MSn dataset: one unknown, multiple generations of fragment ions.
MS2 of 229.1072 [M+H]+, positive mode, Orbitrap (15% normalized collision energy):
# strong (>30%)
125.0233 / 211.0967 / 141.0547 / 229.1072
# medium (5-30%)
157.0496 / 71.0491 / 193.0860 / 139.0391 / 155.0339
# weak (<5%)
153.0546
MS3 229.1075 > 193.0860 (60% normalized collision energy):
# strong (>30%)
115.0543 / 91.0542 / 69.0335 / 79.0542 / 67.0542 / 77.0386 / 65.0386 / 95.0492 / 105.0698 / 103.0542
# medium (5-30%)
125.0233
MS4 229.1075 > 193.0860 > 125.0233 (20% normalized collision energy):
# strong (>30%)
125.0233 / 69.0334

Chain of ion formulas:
C11H17O5+ -(H4O2)-> C11H13O3+ -(C5H8)-> C6H5O3+
- Which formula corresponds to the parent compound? C11H16O5
- Annotation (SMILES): CCCC(O)C(O)c1cc(OC)cc(=O)o1
- State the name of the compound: (1'S,2'R)-LL-P880gamma
